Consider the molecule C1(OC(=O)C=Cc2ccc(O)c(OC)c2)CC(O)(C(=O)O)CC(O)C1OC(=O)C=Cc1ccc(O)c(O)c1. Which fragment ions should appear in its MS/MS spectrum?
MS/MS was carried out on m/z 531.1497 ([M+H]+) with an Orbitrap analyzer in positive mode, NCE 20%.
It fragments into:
* 513.1388[20] (C26H25O11+)
* 177.0547[1000] (C10H9O3+)
* 163.0389[175] (C9H7O3+)
* 145.0282[25] (C9H5O2+)
